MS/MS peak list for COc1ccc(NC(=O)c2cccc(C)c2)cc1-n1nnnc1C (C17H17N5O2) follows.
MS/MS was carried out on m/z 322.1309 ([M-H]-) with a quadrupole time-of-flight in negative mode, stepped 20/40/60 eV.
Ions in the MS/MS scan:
* [119.026,0.44]
* [160.051,1.00]
* [172.051,0.52]
* [173.030,0.24]
* [264.079,0.45]
* [279.101,0.77]
* [307.107,0.36]
* [322.131,0.66]
CCS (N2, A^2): 192.2
